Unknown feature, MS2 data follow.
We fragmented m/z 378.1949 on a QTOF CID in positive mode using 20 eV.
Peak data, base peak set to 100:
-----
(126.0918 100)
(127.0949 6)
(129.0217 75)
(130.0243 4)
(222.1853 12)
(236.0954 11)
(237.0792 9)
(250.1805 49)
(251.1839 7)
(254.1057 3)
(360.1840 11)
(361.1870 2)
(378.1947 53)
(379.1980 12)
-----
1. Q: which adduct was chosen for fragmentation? [M+H]+
2. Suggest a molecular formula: C20H28ClN3O2
3. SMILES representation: O=C(CC1CCCCC1)NC1CCC(C(=O)Nc2ncccc2Cl)CC1
